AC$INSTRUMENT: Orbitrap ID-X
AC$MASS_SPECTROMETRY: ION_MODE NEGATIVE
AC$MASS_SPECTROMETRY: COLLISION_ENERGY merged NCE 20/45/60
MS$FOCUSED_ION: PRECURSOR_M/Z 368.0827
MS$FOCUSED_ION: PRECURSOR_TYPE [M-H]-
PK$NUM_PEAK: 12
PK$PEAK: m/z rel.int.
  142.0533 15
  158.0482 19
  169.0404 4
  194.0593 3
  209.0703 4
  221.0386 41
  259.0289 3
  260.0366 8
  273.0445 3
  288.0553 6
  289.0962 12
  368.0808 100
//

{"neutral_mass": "369.0896", "formula": "C17H15N5O3S", "groups": "aniline nitrogen, benzene ring, furan, pyrimidine", "smiles": "CS(=O)(=O)c1ccc(-c2cnc(NCc3ccco3)n3cnnc23)cc1"}
